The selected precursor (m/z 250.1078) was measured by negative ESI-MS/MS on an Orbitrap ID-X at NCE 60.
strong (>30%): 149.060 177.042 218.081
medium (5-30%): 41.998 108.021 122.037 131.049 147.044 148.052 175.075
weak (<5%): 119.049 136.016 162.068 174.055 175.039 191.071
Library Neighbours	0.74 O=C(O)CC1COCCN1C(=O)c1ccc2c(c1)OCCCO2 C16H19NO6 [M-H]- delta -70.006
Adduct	[M-H]-
Formula	C13H17NO4
Diagnostic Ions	41.998 = cyanate
Name	Alibendol
Smiles	C=CCc1cc(OC)c(O)c(C(=O)NCCO)c1
